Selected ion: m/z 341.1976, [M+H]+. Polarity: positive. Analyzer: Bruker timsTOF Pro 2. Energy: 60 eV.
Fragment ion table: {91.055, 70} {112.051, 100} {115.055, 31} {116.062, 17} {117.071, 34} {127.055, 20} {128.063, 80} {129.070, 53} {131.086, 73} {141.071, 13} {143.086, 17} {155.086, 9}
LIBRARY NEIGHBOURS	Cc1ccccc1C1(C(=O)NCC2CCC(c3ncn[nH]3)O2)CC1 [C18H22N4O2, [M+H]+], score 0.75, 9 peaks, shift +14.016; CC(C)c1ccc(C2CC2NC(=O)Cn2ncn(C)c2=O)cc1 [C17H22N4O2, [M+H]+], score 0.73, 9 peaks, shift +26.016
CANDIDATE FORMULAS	C10H26FN8O2P (+0.8 ppm), C19H24N4O2 (+1.2 ppm), C9H25FN10OS (-4.2 ppm), C18H28O6 (+5.1 ppm), C12H29N4O5P (+8.1 ppm); 38 CHNOPSFCl formulas within 10 ppm
FORMULA	C19H24N4O2
FRAGMENTS	131.086 C10H11+; 129.070 C10H9+; 128.063 C10H8+; 112.051 C4H6N3O+; 91.055 C7H7+
DIAGNOSTIC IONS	91.055 = benzyl/tropylium
GROUPS	amide; benzene ring; pyrrolidine
SMILES	Cn1cnn(CC(=O)N2CCCC2C2CCCc3ccccc32)c1=O
